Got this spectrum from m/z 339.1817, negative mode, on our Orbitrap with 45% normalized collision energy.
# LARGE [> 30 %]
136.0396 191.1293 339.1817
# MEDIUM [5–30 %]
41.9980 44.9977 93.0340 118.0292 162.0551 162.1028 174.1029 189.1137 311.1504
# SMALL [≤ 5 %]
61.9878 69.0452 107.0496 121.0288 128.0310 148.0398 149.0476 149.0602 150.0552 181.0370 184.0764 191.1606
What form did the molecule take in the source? [M-H]-. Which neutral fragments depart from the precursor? C2H4 (ethylene) to 311.1504. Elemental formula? C19H24N4O2. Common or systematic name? 4-(5-CYCLOPROPYL-4H-1,2,4-TRIAZOL-3-YL)-1-(2-ETHOXYBENZOYL)PIPERIDINE. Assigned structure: CCOc1ccccc1C(=O)N1CCC(c2nc(C3CC3)n[nH]2)CC1.
